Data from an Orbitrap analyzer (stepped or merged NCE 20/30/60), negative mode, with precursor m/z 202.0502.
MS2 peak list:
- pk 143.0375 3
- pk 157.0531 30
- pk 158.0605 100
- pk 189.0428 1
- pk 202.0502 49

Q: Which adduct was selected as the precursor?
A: [M-H]-
Q: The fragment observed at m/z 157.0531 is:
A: C10H7NO-
Q: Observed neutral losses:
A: CO2 (carbon dioxide) to 158.0605
Q: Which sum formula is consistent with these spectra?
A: C11H9NO3
Q: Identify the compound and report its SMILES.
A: [nH]1cc(C(=O)O)c(=O)c2cccc(C)c12
